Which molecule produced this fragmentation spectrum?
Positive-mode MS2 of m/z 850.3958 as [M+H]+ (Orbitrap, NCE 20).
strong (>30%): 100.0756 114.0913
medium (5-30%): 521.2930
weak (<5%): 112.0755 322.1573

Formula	C46H55N7O7S
Smiles	c1ccc(-c2c(C)nn(C)c2COc2ccc(N3CCN(S(=O)(=O)N(C)C)CC3)cc2)c2c1c(CCCOc1cccc3ccccc13)c(C(=O)O)n2CCN1CCOCC1
